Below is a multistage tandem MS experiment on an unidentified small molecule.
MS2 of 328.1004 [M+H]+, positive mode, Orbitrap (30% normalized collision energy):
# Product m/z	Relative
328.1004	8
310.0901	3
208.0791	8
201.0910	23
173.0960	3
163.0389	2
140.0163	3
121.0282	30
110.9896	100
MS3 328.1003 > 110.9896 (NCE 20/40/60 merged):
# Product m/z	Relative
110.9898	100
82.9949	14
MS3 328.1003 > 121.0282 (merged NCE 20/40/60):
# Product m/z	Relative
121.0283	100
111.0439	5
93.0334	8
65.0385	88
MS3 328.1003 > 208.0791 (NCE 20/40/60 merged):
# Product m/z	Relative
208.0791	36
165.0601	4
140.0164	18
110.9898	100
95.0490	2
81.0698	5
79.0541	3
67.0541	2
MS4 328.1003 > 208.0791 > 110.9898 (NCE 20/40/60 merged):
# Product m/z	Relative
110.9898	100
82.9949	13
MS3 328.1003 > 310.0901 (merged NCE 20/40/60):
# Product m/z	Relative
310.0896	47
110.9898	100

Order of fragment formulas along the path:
C18H18NO3S+ -(C13H15NO2)-> C5H3OS+
C18H18NO3S+ -(C11H13NOS)-> C7H5O2+
C18H18NO3S+ -(C7H4O2)-> C11H14NOS+ -(C6H11N)-> C5H3OS+
C18H18NO3S+ -(H2O)-> C18H16NO2S+
formula	C18H17NO3S
smiles	O=C1CC2(CCN(C(=O)c3cccs3)CC2)Oc2ccccc21
